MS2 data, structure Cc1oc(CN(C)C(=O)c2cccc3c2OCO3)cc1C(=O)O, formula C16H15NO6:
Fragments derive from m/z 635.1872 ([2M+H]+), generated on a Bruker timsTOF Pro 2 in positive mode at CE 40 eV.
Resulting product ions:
30-100%: 139.0398 [C7H7O3+]	149.0240 [C8H5O3+]	180.0661 [C9H10NO3+]	192.0664 [C10H10NO3+]	318.0979 [C16H16NO6+]
0-5%: 121.0278 [C7H5O2+]	135.0458 [C8H7O2+]
CCS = 235.7
